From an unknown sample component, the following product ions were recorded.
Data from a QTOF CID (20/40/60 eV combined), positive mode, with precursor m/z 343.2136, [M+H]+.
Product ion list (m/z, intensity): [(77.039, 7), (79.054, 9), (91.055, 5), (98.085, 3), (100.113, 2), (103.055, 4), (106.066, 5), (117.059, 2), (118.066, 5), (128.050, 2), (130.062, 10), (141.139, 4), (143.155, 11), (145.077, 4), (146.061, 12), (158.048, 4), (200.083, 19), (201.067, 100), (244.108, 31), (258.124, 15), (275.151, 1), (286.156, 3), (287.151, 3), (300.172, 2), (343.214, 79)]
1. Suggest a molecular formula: C19H26N4O2
2. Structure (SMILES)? Cc1ccc(-n2[nH]c(C(=O)N3CCN(C)CC3C(C)C)cc2=O)cc1
3. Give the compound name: 5-[4-methyl-2-(propan-2-yl)piperazine-1-carbonyl]-2-(4-methylphenyl)-2,3-dihydro-1H-pyrazol-3-one
